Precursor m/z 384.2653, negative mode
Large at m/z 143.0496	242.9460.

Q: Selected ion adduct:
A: [M-H]-
Q: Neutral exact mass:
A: 385.2729
Q: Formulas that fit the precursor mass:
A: C23H35N3O2 (-0.9 ppm), C15H37ClFN7O (-1.7 ppm), C16H35N9S (-2.7 ppm); 11 CHNOPSFCl formulas within 5 ppm
Q: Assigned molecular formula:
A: C23H35N3O2
Q: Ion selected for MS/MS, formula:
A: C23H34N3O2-
Q: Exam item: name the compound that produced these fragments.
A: N-[2-(CYCLOHEX-1-EN-1-YL)ETHYL]-2-[1-(3,4,5-TRIMETHYL-1H-PYRROLE-2-CARBONYL)PIPERIDIN-4-YL]ACETAMIDE
Q: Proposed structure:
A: Cc1[nH]c(C(=O)N2CCC(CC(=O)NCCC3=CCCCC3)CC2)c(C)c1C
Q: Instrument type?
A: Orbitrap ID-X
Q: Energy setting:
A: stepped or merged NCE 20/45/60
